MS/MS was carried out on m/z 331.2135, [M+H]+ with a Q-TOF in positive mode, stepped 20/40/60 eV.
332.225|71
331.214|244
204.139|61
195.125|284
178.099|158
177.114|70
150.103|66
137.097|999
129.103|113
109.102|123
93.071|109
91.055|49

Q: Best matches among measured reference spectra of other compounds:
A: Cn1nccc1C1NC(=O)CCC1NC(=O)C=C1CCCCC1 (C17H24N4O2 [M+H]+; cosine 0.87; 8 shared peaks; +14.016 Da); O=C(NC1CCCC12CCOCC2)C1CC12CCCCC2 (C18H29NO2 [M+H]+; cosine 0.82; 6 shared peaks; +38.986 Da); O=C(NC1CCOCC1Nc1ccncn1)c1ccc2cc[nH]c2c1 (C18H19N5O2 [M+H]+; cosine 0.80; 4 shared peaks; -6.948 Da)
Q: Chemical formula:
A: C18H26N4O2
Q: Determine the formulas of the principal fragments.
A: 195.125 C9H15N4O+; 178.099 C9H12N3O+; 137.097 C9H13O+
Q: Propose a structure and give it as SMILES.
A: CC1CCC(=CC(=O)NC2CCC(=O)NC2c2ccnn2C)CC1
Q: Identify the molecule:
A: N-[(2R,3R)-2-(1-methyl-1H-pyrazol-5-yl)-6-oxopiperidin-3-yl]-2-(4-methylcyclohexylidene)acetamide
